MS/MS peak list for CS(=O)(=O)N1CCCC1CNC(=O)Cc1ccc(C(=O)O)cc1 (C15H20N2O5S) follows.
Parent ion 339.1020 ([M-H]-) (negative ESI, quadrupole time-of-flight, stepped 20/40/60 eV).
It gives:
91.0558 18 C7H7-
135.0448 71 C8H7O2-
177.0708 3
217.1351 6 C13H17N2O-
295.1124 4 C14H19N2O3S-
339.1026 100 C15H19N2O5S-
Ion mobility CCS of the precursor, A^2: 174.5
